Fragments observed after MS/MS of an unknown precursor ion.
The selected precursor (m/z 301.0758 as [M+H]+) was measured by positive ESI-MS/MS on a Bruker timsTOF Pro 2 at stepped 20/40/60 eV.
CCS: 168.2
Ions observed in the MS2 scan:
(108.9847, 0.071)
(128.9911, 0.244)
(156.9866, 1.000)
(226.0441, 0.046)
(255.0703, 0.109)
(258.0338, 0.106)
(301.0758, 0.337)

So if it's [M+H]+, the molecule itself is 301.0758 - 1.0073 = 300.0685 Da.
Formula: C13H14ClFN2O3, +2.8 ppm, RDBE 7 (one of 53 candidates at 10 ppm).
How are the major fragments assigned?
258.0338 C11H10ClFNO3+, loss of C2H5N
255.0703 C12H13ClFN2O+, loss of formic acid (or H2O + CO) (CH2O2)
226.0441 C11H10ClFNO+, loss of glycine (C2H5NO2)
156.9866 C7H3ClFO+, loss of C6H12N2O2
128.9911 C6H3ClF+, loss of C7H12N2O3
Which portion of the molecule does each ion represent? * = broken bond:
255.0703 *CN1CCN(C(=O)c2c(F)cccc2Cl)CC1
226.0441 *CCN(CC*)C(=O)c1c(F)cccc1Cl
156.9866 *C(=O)c1c(F)cccc1Cl
128.9911 *c1c(F)cccc1Cl
Assigned: 2-[4-(2-chloro-6-fluorobenzoyl)piperazin-1-yl]acetic acid / C13H14ClFN2O3 / OC(=O)CN1CCN(C(=O)c2c(F)cccc2Cl)CC1
